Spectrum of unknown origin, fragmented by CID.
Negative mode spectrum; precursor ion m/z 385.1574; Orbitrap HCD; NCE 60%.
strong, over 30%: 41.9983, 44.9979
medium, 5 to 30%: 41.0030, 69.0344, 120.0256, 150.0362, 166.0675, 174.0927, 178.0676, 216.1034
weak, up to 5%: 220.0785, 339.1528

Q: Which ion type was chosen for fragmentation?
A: [M+HCOO]-
Q: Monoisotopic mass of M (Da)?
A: 340.1587
Q: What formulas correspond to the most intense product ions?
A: 178.0676 C10H9FNO-, 174.0927 C11H12NO-, 166.0675 C9H9FNO-, 69.0344 C4H5O-, 41.9983 CNO-
Q: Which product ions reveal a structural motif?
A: 41.9983 = cyanate
Q: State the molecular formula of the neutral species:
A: C20H21FN2O2
Q: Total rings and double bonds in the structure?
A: 11
Q: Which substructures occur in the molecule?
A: lactam; ketone; aniline nitrogen; benzene ring; aryl fluoride
Q: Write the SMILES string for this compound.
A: Cc1ccc(CN2CC(C(=O)CNc3ccc(F)cc3)CC2=O)cc1
